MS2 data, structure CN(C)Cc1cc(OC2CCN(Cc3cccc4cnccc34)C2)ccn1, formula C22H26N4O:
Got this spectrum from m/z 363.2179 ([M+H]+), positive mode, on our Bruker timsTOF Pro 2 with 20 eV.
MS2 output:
M/Z:
142.0653 153.1026 211.1236 363.2182
INTENSITY:
42 18 95 100
label:
[C10H8N+] [C8H13N2O+] [C14H15N2+] [C22H27N4O+]
Ion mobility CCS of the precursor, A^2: 178.4
